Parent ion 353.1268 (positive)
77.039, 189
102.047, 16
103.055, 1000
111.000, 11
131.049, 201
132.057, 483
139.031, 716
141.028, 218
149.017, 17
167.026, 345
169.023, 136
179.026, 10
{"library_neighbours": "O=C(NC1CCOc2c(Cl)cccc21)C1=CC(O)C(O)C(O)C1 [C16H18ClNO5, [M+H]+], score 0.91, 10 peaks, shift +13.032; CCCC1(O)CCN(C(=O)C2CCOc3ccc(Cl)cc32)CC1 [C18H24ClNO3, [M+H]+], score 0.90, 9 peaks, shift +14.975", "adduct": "[M+H]+", "candidate_formulas": "C17H21ClN2O4 (+1.5 ppm), C21H15F3N2 (+2.2 ppm), C12H21ClF4N2O3 (+5.2 ppm), C8H17F5N8S (-6.2 ppm); 90 CHNOPSFCl formulas within 10 ppm", "formula": "C17H21ClN2O4", "diagnostic_ions": "77.039 = phenyl", "smiles": "CC(C)NC(=O)OC1CN(C(=O)C2CCOc3ccc(Cl)cc32)C1", "instrument": "Bruker timsTOF Pro 2", "collision_energy": "60 eV", "ccs": "176.2"}
